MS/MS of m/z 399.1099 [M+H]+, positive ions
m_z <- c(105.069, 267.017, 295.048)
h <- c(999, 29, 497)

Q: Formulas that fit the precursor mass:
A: C11H25ClF2N4O3S2 (+0.4 ppm), C19H23FO4S2 (+1.1 ppm), C21H19ClN2O4 (-1.8 ppm), C18H22O8S (-2.3 ppm), C11H20Cl2F4N6O (+3.6 ppm); 96 CHNOPSFCl formulas within 5 ppm
Q: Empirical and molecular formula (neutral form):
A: C21H19ClN2O4
Q: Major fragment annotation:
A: 295.048 C13H12ClN2O4+; 105.069 C8H9+
Q: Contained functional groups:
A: ester; benzene ring; aryl chloride
Q: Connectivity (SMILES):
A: c1(Cl)ccccc1-n1nc(C(=O)OCC)c(OCc2ccc(C)cc2)cc1=O
Q: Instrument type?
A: Orbitrap ID-X
Q: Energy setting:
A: 20% (normalized)
